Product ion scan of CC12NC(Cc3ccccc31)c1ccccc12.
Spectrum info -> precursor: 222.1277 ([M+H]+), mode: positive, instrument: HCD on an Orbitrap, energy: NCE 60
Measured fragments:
dominant, above 30% of base peak: 205.1012 204.0935 203.0855 190.0777 | intermediate, 5-30%: 202.0779 189.0699 178.0778 165.0699 | minor, below 5%: 179.0856 128.0620 127.0541
